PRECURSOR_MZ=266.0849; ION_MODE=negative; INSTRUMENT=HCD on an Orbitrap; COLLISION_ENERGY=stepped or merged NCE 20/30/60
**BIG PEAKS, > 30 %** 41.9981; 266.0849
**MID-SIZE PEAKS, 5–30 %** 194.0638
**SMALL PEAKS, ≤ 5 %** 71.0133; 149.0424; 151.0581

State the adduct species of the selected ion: [M-H]-. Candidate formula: C13H17NO3S. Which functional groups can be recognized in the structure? carboxylic acid; amide; thiophene. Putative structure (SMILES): O=C(O)CCNC(=O)c1cc2c(s1)CCCCC2.
